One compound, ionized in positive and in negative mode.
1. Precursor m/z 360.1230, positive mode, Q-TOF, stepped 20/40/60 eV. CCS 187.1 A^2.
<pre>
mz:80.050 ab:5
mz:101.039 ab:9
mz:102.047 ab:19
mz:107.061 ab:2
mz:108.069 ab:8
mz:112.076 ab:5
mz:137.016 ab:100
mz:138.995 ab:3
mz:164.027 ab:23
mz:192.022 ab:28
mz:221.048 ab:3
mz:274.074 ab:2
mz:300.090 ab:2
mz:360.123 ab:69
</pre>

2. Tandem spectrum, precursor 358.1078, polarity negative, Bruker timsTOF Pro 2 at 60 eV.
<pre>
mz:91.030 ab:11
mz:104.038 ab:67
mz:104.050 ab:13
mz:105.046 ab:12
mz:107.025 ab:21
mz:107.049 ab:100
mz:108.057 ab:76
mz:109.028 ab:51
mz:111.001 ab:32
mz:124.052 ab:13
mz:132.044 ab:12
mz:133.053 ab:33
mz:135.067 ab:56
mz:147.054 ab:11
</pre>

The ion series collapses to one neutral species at 359.1157 from 360.1230 as [M+H]+, 359.1151 from 358.1078 as [M-H]-.
{"formula": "C17H18ClN5O2", "fragments": "from the [M+H]+ precursor, 192.022 C10H7ClNO+, 164.027 C9H7ClN+, 112.076 C6H10NO+, 108.069 C6H8N2+, 80.050 C5H6N+", "smiles": "COC1CN(Cc2coc(-c3ccc(Cl)cc3)n2)CC1c1c[nH]nn1"}
